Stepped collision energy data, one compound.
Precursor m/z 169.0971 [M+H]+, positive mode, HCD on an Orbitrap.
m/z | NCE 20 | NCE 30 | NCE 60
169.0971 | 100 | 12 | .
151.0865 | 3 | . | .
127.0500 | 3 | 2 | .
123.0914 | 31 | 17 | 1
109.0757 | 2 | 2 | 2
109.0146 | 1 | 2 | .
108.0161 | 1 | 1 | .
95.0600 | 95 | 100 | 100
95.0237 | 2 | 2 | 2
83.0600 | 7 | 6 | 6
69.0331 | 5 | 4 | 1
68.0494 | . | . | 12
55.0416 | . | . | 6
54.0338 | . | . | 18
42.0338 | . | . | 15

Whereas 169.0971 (C8H13N2O2+) is the most intense fragment under gentle conditions, 95.0600 (C5H7N2+) prevails under harsh ones.
Q: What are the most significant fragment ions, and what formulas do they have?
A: 123.0914 C7H11N2+, 95.0600 C5H7N2+
Q: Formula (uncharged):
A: C8H12N2O2
Q: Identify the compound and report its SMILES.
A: CC(Cc1cnn(C)c1)C(=O)O
